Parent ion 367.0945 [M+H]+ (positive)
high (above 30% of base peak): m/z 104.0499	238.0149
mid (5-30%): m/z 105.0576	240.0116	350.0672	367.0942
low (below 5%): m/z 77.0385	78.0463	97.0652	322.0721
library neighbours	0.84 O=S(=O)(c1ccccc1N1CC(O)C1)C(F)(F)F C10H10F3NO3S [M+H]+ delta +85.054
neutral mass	366.0861
formula	C14H17F3N2O4S
smiles	NC(=O)C1(CNc2ccccc2S(=O)(=O)C(F)(F)F)CCOCC1
instrument	Bruker timsTOF Pro 2
collision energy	20/40/60 eV combined
ccs	171.3
